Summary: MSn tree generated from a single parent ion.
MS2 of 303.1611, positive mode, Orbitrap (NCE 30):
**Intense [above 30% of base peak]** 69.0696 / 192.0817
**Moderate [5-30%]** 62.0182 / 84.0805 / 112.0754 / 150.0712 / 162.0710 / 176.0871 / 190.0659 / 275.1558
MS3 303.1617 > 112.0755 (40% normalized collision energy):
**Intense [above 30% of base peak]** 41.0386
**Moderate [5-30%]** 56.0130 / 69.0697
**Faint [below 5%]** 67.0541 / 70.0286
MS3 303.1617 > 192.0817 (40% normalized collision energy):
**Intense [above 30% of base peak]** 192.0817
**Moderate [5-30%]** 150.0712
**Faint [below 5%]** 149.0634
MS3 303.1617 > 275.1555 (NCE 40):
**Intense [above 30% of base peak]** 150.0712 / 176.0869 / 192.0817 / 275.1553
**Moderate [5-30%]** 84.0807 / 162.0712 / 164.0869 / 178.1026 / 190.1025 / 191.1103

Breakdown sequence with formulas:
C16H20FN4O+ -(C10H10FN3)-> C6H10NO+
C16H20FN4O+ -(N2)-> C16H20FN2O+
Q: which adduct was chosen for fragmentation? [M+H]+. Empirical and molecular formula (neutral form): C16H19FN4O. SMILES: Cc1c(F)cccc1-n1nnc(C(=O)N2CCCCC2)c1C.
